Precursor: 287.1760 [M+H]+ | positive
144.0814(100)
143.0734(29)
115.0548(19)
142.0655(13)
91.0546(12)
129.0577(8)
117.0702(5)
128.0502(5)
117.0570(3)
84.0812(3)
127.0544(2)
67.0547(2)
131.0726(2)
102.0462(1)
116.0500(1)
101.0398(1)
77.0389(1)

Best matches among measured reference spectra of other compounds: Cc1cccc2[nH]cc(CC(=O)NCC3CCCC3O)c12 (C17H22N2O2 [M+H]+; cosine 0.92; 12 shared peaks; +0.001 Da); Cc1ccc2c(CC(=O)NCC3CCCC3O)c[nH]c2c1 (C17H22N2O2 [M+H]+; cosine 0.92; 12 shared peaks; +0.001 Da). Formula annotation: C17H22N2O2. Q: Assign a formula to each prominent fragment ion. 144.0814 C10H10N+, 143.0734 C10H9N+, 142.0655 C10H8N+, 129.0577 C9H7N+, 115.0548 C9H7+. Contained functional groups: amide; methoxy; benzene ring; indole. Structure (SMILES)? COC1(CNC(=O)Cc2c[nH]c3cc(C)ccc23)CCC1. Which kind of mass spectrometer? Bruker timsTOF Pro 2. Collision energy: 60 eV. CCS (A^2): 169.6.
